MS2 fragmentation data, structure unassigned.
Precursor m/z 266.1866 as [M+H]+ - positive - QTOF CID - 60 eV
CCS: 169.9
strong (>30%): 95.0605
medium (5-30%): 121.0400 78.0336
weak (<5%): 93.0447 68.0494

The [M+H]+ assignment implies a neutral mass of 266.1866 - 1.0073 = 265.1793 Da.
Note: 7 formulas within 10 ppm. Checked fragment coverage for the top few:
C14H23N3O2 +1.1 ppm, 100%
C9H24ClN7 +4.3 ppm, 15%
C12H28NO3P -5.1 ppm, 84%
C13H28ClNO2 -5.8 ppm, 18%
We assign C14H23N3O2, which fits the MS/MS peaks best (+1.1 ppm; RDBE = 5).
Proposed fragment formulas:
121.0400 C6H5N2O+, loss of C8H19NO
95.0605 C5H7N2+, loss of C9H17NO2
93.0447 C5H5N2+, loss of C9H19NO2
78.0336 C5H4N+, loss of C9H20N2O2
Proposed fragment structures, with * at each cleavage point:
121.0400 *C(=O)Nc1ccncc1
95.0605 *Nc1ccncc1
93.0447 *Nc1ccncc1
78.0336 *c1ccncc1
Structure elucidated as CCCC(O)(CCC)CNC(=O)Nc1ccncc1; its formula is C14H23N3O2.
